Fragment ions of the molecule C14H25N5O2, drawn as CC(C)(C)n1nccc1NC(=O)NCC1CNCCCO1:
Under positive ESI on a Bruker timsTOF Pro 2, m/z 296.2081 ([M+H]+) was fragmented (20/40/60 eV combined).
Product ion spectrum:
ABUNDANT [> 30 %] at m/z 131.118 [C6H15N2O+], 110.035 [C4H4N3O+].
LESS ABUNDANT [5–30 %] at m/z 114.092 [C6H12NO+], 166.098 [C8H12N3O+], 157.098 [C7H13N2O2+], 84.055 [C3H6N3+], 240.146 [C10H18N5O2+], 82.040 [C3H4N3+], 296.208 [C14H26N5O2+], 70.065 [C4H8N+].
CCS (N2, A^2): 173.2
